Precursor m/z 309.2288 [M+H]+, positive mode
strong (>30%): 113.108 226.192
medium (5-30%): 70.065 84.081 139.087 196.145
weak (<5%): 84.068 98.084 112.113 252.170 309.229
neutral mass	308.2212
candidate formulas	C16H28N4O2 (+1.0 ppm), C13H29FN4O3 (-2.7 ppm), C14H27F3N4 (+8.9 ppm); 12 CHNOPSFCl formulas within 10 ppm
formula	C16H28N4O2
precursor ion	C16H29N4O2+
fragments	226.192 C12H24N3O+; 196.145 C10H18N3O+; 113.108 C6H13N2+; 84.081 C5H10N+; 70.065 C4H8N+
smiles	C=CCNC(=O)N1CCN(C(C)C(=O)NC2CCCC2)CC1
instrument	Bruker timsTOF Pro 2
collision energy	20/40/60 eV combined
ccs	184.0
